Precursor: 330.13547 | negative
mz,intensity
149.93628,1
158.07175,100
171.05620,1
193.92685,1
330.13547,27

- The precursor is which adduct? [M-H]-
- what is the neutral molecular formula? C19H17N5O
- What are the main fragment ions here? 158.07175 C9H8N3-
- Top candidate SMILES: Cc1cc(-c2ccncc2)nn1CCNC(=O)c1cccc(C#N)c1
- MS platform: Orbitrap ID-X
- Energy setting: 20% (normalized)
